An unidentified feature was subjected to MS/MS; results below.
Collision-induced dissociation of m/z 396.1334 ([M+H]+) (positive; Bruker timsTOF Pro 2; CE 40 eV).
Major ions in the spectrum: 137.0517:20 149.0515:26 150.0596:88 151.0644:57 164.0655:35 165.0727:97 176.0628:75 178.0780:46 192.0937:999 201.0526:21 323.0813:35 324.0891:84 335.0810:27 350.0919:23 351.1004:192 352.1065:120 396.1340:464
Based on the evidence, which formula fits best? C19H17F4N3O2
Structure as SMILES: c12ccc(F)cc1n(C)c(N1CCOC(c3cccc(OC(F)(F)F)c3)C1)n2
